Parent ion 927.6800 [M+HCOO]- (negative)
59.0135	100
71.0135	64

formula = C51H94O11
precursor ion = C52H95O13-
class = Prenol lipids / Polyterpenoids
smiles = CC(C)=CCCC(C)(O)CCCC(C)(O)CCCC(C)(O)CCCC(C)(O)CCCC(C)(O)CCCC(C)=CCCC(C)=CCCC(C)=CCOC1OC(CO)C(O)C(O)C1O
instrument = Orbitrap ID-X
collision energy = NCE 60
